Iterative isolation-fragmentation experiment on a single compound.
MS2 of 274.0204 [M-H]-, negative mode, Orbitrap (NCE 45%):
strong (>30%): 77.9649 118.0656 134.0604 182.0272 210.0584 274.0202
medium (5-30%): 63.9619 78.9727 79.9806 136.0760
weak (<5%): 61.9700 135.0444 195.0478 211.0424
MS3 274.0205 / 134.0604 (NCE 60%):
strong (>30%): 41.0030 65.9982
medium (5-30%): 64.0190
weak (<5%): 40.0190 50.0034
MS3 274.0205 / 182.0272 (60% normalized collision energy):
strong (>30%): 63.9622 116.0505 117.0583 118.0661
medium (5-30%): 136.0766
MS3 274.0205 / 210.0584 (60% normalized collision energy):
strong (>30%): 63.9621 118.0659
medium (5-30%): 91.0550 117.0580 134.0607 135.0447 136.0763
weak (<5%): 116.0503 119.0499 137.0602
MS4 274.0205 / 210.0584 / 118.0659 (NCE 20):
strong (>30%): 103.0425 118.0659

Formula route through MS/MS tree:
C10H12NO4S2-, minus C2H4O2S gives C8H8NO2S-
C10H12NO4S2-, minus O2S gives C10H12NO2S-
FORMULA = C10H13NO4S2
SMILES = Cc1cc2c(cc1S(N)(=O)=O)S(=O)(=O)CCC2
NAME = meticrane
